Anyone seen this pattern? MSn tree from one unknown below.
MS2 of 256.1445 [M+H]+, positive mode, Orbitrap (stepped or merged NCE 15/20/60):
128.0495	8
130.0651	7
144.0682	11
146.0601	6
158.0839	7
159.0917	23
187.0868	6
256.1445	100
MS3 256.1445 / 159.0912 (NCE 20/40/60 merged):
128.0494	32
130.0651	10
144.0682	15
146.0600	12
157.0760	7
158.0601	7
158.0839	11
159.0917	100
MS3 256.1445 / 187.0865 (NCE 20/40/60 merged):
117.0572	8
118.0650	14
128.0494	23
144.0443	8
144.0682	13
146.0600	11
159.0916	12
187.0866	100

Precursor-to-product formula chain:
C15H18N3O+, minus C5H7NO gives C10H11N2+
C15H18N3O+, minus C4H7N gives C11H11N2O+
{"formula": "C15H17N3O", "smiles": "CNc1cc(C(=O)N2CCCC2)c2ccccc2n1"}
